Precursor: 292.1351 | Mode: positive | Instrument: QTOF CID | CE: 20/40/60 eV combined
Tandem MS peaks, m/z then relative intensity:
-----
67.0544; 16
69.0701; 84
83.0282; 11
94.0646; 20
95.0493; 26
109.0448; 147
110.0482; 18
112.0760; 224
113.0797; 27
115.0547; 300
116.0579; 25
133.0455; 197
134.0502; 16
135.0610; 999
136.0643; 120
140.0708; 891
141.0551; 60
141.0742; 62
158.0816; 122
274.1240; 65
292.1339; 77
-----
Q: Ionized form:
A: [M+H]+
Q: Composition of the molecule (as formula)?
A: C16H18FNO3
Q: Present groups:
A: carboxylic acid, amide, benzene ring, aryl fluoride
Q: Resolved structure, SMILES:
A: O=C(O)C1CCC(C(=O)NC2CCc3c(F)cccc32)C1
